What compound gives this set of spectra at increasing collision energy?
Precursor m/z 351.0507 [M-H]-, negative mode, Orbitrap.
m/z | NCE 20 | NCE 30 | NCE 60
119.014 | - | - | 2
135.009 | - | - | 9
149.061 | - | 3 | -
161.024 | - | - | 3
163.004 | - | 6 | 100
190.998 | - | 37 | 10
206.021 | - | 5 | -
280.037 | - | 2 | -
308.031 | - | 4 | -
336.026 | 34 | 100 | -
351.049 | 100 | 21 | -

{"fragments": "336.026 C18H8O7-, 190.998 C9H3O5-, 163.004 C8H3O4-", "formula": "C19H12O7", "class": "Coumarins and derivatives / Hydroxycoumarins", "name": "Daphnoretin", "smiles": "COc1cc2cc(Oc3ccc4ccc(=O)oc4c3)c(=O)oc2cc1O", "main_family": "Thymelaeaceae"}
